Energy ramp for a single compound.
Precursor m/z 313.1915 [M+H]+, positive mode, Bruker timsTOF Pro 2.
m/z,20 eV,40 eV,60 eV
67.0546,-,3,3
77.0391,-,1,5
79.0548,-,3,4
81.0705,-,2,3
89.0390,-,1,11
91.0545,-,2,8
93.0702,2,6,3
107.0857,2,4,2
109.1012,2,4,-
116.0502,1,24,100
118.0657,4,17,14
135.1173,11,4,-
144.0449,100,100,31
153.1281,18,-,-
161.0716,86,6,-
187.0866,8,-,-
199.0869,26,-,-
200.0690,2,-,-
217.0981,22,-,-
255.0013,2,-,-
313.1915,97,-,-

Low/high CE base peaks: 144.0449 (C9H6NO+) / 116.0502 (C8H6N+).
fragments	217.0981 C12H13N2O2+; 199.0869 C12H11N2O+; 161.0716 C9H9N2O+; 153.1281 C10H17O+; 144.0449 C9H6NO+; 135.1173 C10H15+; 118.0657 C8H8N+; 116.0502 C8H6N+
formula	C19H24N2O2
smiles	O=C(NC1CCOC2(CCCCC2)C1)c1cccc2[nH]ccc12
